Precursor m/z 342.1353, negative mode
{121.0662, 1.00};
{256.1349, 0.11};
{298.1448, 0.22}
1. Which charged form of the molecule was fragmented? [M-H]-
2. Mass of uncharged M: 343.1420
3. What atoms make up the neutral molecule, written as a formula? C19H21NO5
4. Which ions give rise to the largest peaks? 298.1448 C18H20NO3-; 256.1349 C16H18NO2-; 121.0662 C8H9O-
5. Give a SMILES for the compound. O=C(O)c1ccc(C(=O)N2CCC(Oc3cc(C)ccc3C)CC2)o1
6. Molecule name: 5-[4-(2,5-dimethylphenoxy)piperidine-1-carbonyl]furan-2-carboxylic acid
7. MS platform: Bruker timsTOF Pro 2
8. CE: stepped 20/40/60 eV
9. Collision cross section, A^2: 196.0
